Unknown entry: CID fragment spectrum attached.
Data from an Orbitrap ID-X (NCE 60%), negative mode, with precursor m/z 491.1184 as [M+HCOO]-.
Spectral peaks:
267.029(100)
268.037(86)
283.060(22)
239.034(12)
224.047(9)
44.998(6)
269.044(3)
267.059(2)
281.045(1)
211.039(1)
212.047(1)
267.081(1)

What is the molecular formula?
C22H22O10
Q: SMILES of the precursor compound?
COc1c(OC2OC(CO)C(O)C(O)C2O)cc2oc(-c3ccccc3)cc(=O)c2c1O
What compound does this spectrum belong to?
Oroxylin 7-O-glucoside
